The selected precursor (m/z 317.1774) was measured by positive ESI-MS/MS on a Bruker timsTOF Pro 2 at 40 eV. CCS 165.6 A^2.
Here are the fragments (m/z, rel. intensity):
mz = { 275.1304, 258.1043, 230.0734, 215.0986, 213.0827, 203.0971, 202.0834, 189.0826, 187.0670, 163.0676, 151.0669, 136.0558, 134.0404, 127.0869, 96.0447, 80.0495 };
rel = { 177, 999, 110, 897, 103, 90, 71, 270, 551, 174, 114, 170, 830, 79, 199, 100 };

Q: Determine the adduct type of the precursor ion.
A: [M+H]+
Q: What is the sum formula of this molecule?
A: C17H21FN4O
Q: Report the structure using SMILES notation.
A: CC(C)N1C(=O)NC2CN(Cc3cc(F)ccc3C#N)CCC21
Q: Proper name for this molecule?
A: 2-{[(3aR,7aS)-2-oxo-1-(propan-2-yl)-octahydro-1H-imidazo[4,5-c]pyridin-5-yl]methyl}-4-fluorobenzonitrile
